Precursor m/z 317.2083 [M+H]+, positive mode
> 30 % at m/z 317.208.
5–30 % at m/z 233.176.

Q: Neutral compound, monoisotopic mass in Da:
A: 316.2012
Q: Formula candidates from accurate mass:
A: C16H24N6O (-0.4 ppm), C21H26F2 (+2.4 ppm), C11H24F4N6 (+3.7 ppm), C13H25FN6O2 (-4.0 ppm); 9 CHNOPSFCl formulas within 5 ppm
Q: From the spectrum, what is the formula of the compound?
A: C16H24N6O
Q: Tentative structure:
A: Cc1noc(CN2CCN(c3cc(C(C)(C)C)ncn3)CC2)n1
Q: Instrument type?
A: Orbitrap ID-X
Q: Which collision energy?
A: NCE 20%
